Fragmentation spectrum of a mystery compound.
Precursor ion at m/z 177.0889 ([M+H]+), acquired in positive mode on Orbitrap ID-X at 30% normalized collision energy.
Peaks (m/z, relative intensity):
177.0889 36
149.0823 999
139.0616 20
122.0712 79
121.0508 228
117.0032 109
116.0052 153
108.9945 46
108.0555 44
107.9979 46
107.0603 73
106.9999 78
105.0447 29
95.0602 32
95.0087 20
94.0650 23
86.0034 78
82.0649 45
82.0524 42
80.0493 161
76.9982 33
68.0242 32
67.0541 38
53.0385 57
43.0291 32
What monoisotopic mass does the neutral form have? 176.0810. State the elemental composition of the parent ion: C7H9N6+. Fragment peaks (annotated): 107.0603 C6H7N2+; 95.0602 C5H7N2+; 82.0524 C4H6N2+. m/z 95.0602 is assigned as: C5H7N2+. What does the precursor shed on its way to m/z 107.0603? CH2N4. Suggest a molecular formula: C7H8N6. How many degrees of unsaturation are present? 7. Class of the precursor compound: Azoles / Tetrazoles. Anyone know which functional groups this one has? pyrazole. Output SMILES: [nH]1nc(-c2nn[nH]n2)c2c1CCC2.
